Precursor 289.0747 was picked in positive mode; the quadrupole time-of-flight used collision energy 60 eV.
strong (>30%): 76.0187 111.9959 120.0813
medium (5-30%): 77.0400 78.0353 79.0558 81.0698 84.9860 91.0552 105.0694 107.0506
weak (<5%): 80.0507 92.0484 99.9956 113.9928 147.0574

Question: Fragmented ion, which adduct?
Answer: [M+H-CH3OH]+
Question: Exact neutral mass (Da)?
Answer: 320.0928
Question: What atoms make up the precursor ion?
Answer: C15H14ClN2O2+
Question: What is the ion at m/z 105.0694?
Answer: C8H9+
Question: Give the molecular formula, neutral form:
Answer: C16H17ClN2O3
Question: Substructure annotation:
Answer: amide, methoxy, pyridine, pyrrolidine, furan, aryl chloride
Question: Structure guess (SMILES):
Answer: COCc1ccc(C2CCCN2C(=O)c2cncc(Cl)c2)o1
